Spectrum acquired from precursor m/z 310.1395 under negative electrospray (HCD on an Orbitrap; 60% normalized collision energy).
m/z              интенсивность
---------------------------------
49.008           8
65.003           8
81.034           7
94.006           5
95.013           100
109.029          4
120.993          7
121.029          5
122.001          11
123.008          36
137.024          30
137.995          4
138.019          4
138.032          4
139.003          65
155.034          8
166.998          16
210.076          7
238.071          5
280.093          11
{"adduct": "[M-H]-", "formula": "C14H21N3O5", "name": "Leonurine", "smiles": "COc1cc(C(=O)OCCCCN=C(N)N)cc(OC)c1O", "main_genus": "Leonurus"}
